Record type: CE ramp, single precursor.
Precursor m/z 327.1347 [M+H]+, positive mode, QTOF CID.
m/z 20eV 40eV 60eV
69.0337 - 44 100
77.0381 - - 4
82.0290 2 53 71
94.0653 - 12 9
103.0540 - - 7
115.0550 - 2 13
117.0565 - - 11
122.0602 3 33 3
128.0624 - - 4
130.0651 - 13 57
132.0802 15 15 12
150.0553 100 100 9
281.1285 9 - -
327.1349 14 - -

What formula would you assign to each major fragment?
150.0553 C8H8NO2+, 132.0802 C9H10N+, 130.0651 C9H8N+, 122.0602 C7H8NO+, 115.0550 C9H7+, 94.0653 C6H8N+, 82.0290 C4H4NO+
Formula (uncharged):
C18H18N2O4
Record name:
2-(5-cyclopropyl-3-methyl-1,2-oxazole-4-carbonyl)-1,2,3,4-tetrahydroisoquinoline-4-carboxylic acid
Structure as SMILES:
Cc1noc(C2CC2)c1C(=O)N1Cc2ccccc2C(C(=O)O)C1
